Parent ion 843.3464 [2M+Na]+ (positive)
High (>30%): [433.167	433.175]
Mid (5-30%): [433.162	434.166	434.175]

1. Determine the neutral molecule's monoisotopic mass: 410.1806
2. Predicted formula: C24H24F2N2O2
3. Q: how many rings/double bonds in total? 13
4. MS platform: Bruker timsTOF Pro 2
5. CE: 20 eV
6. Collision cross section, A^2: 271.1
